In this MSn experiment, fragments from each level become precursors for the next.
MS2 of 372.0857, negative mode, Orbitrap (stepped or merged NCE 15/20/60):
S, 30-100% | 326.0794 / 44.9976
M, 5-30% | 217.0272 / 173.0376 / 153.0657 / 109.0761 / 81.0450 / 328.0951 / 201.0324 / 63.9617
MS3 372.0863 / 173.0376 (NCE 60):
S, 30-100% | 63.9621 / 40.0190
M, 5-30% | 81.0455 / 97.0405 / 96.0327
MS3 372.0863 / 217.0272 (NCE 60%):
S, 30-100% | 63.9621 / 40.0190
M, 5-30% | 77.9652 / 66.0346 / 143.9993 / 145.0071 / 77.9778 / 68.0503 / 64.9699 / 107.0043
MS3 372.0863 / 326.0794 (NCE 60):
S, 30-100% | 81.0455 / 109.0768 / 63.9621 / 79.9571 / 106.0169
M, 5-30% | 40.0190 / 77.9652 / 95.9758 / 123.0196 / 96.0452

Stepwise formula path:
C14H18N3O7S-, minus C7H9NO3 gives C7H9N2O4S-
C14H18N3O7S-, minus CH2O2 gives C13H16N3O5S-
Question: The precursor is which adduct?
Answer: [M+HCOO]-
Question: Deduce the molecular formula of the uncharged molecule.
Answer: C13H17N3O5S
Question: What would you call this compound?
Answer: (3,5-DIMETHYL-4-ISOXAZOLYL)METHYL 2-ETHYL-5-METHYL-2H-1,2,6-THIADIAZINE-4-CARBOXYLATE 1,1-DIOXIDE
Question: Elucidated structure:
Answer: CCN1C=C(C(=O)OCc2c(C)noc2C)C(C)=NS1(=O)=O
